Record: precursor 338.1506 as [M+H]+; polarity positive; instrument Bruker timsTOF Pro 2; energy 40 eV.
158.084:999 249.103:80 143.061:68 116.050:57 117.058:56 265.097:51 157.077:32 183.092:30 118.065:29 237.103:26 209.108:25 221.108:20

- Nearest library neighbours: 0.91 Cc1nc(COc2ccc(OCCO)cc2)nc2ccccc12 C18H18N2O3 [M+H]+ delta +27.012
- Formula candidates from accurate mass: C11H21ClFN7O2 (+1.2 ppm), C19H19N3O3 (+2.0 ppm), C17H21F2N3S (+2.7 ppm), C19H19F4N (-6.0 ppm), C16H20F5NO (-9.4 ppm); 49 CHNOPSFCl formulas within 10 ppm
- Suggest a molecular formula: C19H19N3O3
- formula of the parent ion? C19H20N3O3+
- Total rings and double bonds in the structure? 12
- What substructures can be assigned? amide; benzene ring; pyrimidine
- Compound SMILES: CNC(=O)COc1ccc(OCc2nc(C)c3ccccc3n2)cc1
